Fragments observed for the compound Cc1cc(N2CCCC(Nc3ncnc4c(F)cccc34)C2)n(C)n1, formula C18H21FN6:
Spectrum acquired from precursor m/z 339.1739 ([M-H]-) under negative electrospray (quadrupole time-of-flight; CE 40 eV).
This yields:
strong (>30%): 142.0414 [C8H4N3-] 162.0475 [C8H5FN3-]
medium (5-30%): 95.0493 [C4H5N3-] 110.0731 [C5H8N3-] 161.0526 [C9H6FN2-] 175.0676 [C10H8FN2-] 216.0933 [C12H11FN3-] 339.1751 [C18H20FN6-]
